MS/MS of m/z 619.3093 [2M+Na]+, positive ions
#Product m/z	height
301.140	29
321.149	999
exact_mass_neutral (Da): 298.1605. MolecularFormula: C14H20F2N4O. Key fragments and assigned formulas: 321.149 C14H20F2N4NaO+. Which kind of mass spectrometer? Bruker timsTOF Pro 2. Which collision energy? 40 eV. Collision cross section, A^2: 246.0.
